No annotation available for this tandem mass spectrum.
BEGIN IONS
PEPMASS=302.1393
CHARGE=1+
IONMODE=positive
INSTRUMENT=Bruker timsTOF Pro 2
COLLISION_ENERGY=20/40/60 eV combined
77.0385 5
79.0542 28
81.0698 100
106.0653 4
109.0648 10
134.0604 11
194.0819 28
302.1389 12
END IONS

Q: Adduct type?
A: [M+H]+
Q: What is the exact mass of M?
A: 301.1314
Q: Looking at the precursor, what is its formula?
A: C17H20NO4+
Q: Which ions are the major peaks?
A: 194.0819 C10H12NO3+, 134.0604 C8H8NO+, 109.0648 C7H9O+, 106.0653 C7H8N+, 81.0698 C6H9+, 79.0542 C6H7+, 77.0385 C6H5+
Q: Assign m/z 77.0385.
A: C6H5+
Q: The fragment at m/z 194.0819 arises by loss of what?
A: C7H8O
Q: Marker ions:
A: 77.0385 = phenyl
Q: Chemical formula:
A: C17H19NO4
Q: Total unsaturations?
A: 9
Q: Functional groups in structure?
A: ester, amide, methoxy, benzene ring
Q: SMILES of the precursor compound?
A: COC(=O)C1CN(C(=O)C2CC=CCC2)c2ccccc2O1
